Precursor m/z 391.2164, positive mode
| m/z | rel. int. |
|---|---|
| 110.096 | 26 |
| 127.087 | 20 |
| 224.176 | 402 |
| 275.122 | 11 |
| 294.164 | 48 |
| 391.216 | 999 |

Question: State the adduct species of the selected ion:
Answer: [M+H]+
Question: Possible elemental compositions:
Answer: C20H30N4O2S (+0.5 ppm), C10H28F2N10O2S (+1.5 ppm), C17H34ClF3N2S (+2.0 ppm), C17H28F6N2O (-3.7 ppm), C22H31ClN2O2 (+4.4 ppm); 37 CHNOPSFCl formulas within 5 ppm
Question: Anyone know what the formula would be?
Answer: C20H30N4O2S
Question: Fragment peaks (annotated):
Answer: 294.164 C15H24N3OS+; 224.176 C12H22N3O+
Question: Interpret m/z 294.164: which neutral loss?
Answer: C5H7NO
Question: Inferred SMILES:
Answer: O=C(NCC1CCCN(CC(=O)N2CCc3sccc3C2)C1)C1CCCN1
Question: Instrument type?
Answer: Orbitrap ID-X
Question: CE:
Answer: NCE 20
